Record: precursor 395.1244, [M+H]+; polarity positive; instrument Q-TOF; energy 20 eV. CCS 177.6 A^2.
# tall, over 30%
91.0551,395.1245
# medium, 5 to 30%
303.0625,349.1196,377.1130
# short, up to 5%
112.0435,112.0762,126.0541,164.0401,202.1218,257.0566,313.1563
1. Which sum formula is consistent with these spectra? C16H21F3N2O4S
2. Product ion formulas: 377.1130 C16H20F3N2O3S+, 349.1196 C15H20F3N2O2S+, 303.0625 C9H14F3N2O4S+, 112.0762 C6H10NO+
3. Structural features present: carboxylic acid, sulfonamide, benzene ring, piperidine, trifluoromethyl
4. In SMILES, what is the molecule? O=C(O)C1CCN(S(=O)(=O)N(CCC(F)(F)F)Cc2ccccc2)CC1
